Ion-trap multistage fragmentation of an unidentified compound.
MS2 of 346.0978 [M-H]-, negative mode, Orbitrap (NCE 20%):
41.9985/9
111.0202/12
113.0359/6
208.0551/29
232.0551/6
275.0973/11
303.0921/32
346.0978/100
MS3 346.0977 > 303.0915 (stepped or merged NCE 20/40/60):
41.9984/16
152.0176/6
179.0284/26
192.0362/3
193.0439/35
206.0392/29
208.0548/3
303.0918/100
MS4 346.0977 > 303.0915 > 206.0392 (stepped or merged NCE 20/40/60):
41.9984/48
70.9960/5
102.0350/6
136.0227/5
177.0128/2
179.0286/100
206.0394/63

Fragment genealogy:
C15H16N5O3S- -(CHNO)-> C14H15N4O2S- -(C5H7NO)-> C9H8N3OS-
formula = C15H17N5O3S
smiles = Cc1sc2nc(CN3CCN4C(=O)NC(=O)C4C3)[nH]c(=O)c2c1C
